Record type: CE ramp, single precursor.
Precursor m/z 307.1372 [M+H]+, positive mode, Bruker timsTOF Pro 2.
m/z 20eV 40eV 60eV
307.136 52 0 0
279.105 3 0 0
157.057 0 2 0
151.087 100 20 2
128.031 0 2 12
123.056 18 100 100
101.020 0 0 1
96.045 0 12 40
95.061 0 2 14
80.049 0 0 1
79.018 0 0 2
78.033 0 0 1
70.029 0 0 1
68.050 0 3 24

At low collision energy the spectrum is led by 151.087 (C8H11N2O+); at high energy, 123.056 (C6H7N2O+) takes over.
FRAGMENTS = 151.087 C8H11N2O+, 128.031 C6H4F2N+, 123.056 C6H7N2O+, 95.061 C5H7N2+, 68.050 C4H6N+
FORMULA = C15H16F2N4O
SMILES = CCOc1ncnc2c1CN(Cc1cc(F)ncc1F)CC2
